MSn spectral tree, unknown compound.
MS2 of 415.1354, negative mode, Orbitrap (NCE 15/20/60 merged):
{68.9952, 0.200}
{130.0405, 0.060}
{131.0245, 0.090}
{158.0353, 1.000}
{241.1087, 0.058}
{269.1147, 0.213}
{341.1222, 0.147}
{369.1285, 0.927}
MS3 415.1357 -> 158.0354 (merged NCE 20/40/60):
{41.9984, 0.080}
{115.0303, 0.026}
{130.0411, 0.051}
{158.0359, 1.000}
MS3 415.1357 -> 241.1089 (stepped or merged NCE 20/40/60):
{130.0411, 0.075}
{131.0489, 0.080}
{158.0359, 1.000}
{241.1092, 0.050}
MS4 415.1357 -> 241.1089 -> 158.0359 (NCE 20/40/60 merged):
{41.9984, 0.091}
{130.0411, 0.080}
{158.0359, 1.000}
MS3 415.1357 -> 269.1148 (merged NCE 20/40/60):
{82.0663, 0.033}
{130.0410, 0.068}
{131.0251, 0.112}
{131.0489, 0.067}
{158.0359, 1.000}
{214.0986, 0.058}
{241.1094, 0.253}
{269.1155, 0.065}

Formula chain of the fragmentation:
C16H18F3N6O4- -(C3H5F3O3)-> C13H13N6O-
Q: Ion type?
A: [M+HCOO]-
Q: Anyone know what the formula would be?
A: C15H17F3N6O2
Q: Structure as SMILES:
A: n1(-c2ccc(NC(=O)N3CCCC(OCC(F)(F)F)C3)cc2)cnnn1
